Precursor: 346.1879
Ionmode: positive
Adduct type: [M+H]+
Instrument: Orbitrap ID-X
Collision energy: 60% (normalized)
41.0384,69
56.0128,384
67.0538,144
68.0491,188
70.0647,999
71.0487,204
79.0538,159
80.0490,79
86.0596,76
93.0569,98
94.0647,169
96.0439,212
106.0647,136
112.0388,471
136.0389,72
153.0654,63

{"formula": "C17H23N5O3", "groups": "methoxy; urea; benzene ring; pyrrolidine", "smiles": "CCOc1ccccc1NC(=O)N1CCC(n2cc(COC)nn2)C1"}
